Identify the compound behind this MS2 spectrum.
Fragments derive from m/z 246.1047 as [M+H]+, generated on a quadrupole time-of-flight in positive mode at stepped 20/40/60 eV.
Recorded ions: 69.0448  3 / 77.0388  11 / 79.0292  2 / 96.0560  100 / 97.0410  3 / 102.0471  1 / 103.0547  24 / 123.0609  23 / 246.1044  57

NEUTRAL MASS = 245.0964
PRECURSOR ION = C13H13FN3O+
FRAGMENTS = 123.0609 C8H8F+; 103.0547 C8H7+; 96.0560 C4H6N3+; 77.0388 C6H5+
FORMULA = C13H12FN3O
GROUPS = amide; benzene ring; aryl fluoride
SMILES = CC(C(=O)Nc1cnccn1)c1ccccc1F
NAME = 2-(2-fluorophenyl)-N-(pyrazin-2-yl)propanamide
